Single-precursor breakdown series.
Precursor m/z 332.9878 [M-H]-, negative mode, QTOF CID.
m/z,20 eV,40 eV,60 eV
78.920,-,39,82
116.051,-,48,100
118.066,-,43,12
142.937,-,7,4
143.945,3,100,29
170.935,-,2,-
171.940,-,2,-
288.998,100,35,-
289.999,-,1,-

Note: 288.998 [C13H10BrN2O-] is the top peak at low CE, replaced by 116.051 [C8H6N-] once the energy is high.
Fragments	288.998 C13H10BrN2O-, 143.945 C4H3BrN-, 118.066 C8H8N-, 116.051 C8H6N-, 78.920 Br-
Formula	C14H11BrN2O3
Smiles	O=C(O)C1CN(C(=O)c2cc(Br)c[nH]2)c2ccccc21
